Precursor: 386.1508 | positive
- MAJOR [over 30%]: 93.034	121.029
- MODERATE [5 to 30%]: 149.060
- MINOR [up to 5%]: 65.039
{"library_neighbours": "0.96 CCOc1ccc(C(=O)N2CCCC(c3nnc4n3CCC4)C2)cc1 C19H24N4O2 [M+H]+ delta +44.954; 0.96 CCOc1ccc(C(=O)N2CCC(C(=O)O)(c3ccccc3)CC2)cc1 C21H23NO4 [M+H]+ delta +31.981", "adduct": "[M+H]+", "formula": "C23H19N3O3", "precursor_ion": "C23H20N3O3+", "fragments": "149.060 C9H9O2+, 121.029 C7H5O2+, 93.034 C6H5O+", "smiles": "CCOc1ccccc1C(=O)Nc1ccccc1-c1nc2ccccc2nc1O", "instrument": "Bruker timsTOF Pro 2", "collision_energy": "60 eV", "ccs": "196.0"}
